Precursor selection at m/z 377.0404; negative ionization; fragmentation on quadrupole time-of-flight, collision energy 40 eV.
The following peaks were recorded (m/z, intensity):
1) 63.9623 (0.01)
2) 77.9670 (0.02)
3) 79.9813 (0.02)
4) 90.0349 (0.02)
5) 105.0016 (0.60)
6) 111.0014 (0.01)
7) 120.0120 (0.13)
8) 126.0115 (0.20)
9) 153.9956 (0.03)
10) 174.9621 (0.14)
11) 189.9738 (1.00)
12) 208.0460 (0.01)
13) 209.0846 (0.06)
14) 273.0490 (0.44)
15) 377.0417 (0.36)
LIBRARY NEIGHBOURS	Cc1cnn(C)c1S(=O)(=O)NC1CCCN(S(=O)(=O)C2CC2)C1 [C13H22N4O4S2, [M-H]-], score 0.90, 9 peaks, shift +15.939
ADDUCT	[M-H]-
FORMULA	C14H19ClN2O4S2
FRAGMENTS	189.9738 C6H5ClNO2S-, 174.9621 C6H4ClO2S-, 105.0016 C3H5O2S-
SMILES	O=S(=O)(NC1CCCN(S(=O)(=O)C2CC2)C1)c1ccccc1Cl
